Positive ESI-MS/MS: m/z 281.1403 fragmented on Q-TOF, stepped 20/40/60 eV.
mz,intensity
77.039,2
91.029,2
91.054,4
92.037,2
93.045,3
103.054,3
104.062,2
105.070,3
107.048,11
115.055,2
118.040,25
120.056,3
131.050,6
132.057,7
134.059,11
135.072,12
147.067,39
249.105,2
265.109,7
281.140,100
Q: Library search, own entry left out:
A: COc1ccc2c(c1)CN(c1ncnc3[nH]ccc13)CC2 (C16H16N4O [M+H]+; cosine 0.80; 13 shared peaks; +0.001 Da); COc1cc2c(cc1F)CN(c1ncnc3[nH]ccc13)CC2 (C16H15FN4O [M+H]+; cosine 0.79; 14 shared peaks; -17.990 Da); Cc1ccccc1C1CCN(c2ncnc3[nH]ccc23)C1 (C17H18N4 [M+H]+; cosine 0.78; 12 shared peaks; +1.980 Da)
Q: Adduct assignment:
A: [M+H]+
Q: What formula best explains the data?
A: C16H16N4O
Q: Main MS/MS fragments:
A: 265.109 C15H13N4O+; 147.067 C7H7N4+; 134.059 C8H8NO+; 132.057 C7H6N3+; 131.050 C9H7O+; 118.040 C6H4N3+; 107.048 C7H7O+; 91.054 C7H7+
Q: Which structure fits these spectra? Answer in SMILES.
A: COc1cccc2c1CCN(c1ncnc3[nH]ccc13)C2
